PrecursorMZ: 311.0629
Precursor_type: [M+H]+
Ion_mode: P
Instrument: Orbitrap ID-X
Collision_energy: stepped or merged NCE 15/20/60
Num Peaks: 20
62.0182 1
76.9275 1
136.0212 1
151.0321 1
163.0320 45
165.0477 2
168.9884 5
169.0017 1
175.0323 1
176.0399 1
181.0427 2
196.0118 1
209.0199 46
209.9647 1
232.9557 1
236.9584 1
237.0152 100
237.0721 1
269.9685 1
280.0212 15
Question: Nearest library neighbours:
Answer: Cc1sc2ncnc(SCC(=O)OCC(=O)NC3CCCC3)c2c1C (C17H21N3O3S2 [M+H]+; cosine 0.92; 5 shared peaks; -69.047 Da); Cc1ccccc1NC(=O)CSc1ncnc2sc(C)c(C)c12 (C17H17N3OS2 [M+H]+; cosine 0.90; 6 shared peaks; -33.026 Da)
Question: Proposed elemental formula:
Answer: C12H14N4O2S2
Question: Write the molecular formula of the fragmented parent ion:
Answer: C12H15N4O2S2+
Question: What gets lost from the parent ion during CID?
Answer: CH5N (methylamine) to 280.0212
Question: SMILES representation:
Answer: CNC(=O)NC(=O)CSc1ncnc2sc(C)c(C)c12
